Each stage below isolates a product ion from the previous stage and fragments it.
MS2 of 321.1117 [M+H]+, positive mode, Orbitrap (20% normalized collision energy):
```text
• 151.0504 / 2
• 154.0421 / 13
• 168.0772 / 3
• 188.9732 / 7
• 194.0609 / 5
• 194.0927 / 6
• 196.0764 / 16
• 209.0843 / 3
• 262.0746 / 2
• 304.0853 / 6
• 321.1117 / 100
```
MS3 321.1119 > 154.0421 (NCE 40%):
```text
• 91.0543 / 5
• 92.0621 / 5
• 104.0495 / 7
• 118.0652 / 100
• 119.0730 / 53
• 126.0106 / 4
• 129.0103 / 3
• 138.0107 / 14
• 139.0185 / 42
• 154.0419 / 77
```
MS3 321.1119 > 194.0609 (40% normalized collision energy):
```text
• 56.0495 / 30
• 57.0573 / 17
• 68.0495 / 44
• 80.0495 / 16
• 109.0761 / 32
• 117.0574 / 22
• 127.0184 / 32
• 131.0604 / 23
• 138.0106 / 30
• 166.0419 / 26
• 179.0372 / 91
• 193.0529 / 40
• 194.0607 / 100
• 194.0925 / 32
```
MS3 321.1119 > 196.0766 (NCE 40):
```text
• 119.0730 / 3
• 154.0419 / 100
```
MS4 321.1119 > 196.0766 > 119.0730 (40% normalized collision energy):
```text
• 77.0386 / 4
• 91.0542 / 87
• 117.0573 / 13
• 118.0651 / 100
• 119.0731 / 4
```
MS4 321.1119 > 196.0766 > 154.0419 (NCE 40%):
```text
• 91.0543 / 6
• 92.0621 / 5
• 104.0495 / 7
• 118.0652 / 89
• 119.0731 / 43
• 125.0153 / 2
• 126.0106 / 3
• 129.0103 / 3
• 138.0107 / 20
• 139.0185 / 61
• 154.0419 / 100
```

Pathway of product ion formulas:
C15H18ClN4O2+ -(C7H9N3O2)-> C8H9ClN+
FORMULA	C15H17ClN4O2
SMILES	c1cc(N2CCN(Cc3cc(=O)[nH]c(=O)[nH]3)CC2)ccc1Cl
